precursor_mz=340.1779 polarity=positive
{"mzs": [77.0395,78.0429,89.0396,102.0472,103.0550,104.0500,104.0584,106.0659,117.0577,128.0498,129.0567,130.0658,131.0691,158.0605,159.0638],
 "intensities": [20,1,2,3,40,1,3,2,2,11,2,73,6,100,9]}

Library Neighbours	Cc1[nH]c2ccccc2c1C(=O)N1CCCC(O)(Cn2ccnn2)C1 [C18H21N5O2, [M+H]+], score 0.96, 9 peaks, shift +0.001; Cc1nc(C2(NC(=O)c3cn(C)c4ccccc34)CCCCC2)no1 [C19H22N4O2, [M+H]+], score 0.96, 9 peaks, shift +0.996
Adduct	[M+H]+
Formula	C18H21N5O2
Fragments	158.0605 C10H8NO+; 130.0658 C9H8N+; 77.0395 C6H5+
Smiles	n1nn(CCOC)c2c1CN(C(=O)c1cn(C)c3ccccc13)CC2
Instrument	Bruker timsTOF Pro 2
Collision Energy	60 eV
Ccs	184.6
